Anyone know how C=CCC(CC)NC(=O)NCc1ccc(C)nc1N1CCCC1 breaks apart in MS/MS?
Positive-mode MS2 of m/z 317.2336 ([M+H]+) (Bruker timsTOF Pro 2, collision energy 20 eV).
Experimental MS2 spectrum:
strong (>30%): 163.1236 [C10H15N2+] 175.1235 [C11H15N2+]
medium (5-30%): 218.1294 [C12H16N3O+] 317.2347 [C18H29N4O+]
Ion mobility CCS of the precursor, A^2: 181.5
